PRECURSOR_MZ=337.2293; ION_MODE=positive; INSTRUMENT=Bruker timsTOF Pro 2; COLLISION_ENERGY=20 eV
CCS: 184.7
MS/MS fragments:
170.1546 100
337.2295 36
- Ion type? [M+H]+
- Based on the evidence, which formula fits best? C19H29FN2O2
- What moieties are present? amide, tertiary amine, benzene ring, morpholine, aryl fluoride
- Record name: 3-ethyl-N-[(4-fluoro-3-methylphenyl)methyl]-2-(morpholin-4-yl)pentanamide
- Output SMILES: CCC(CC)C(C(=O)NCc1ccc(F)c(C)c1)N1CCOCC1
